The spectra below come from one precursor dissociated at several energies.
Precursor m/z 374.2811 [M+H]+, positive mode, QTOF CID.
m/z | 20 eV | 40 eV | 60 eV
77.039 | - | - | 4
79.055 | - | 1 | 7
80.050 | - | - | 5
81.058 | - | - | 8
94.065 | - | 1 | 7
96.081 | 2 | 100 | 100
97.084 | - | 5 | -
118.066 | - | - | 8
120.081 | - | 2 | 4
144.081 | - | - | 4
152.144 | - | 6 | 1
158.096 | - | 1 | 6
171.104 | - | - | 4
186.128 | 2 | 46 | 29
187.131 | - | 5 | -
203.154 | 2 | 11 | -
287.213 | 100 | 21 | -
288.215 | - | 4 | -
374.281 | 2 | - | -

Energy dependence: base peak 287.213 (C18H27N2O+) at low CE -> 96.081 (C6H10N+) at high CE.
1. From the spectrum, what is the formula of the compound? C22H35N3O2
2. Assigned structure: CC(C)CC(=O)N1CCC(CNc2ccccc2CN2CCOCC2)CC1
